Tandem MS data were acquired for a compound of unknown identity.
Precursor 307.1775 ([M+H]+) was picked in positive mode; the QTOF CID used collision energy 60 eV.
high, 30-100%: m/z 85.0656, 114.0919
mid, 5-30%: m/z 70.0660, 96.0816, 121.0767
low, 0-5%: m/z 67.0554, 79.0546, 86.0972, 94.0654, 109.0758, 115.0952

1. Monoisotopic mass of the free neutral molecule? 306.1692
2. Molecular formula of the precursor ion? C15H23N4O3+
3. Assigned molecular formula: C15H22N4O3
4. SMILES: Cc1cnc(CCNC(=O)CN2CCCCC(O)C2=O)cn1
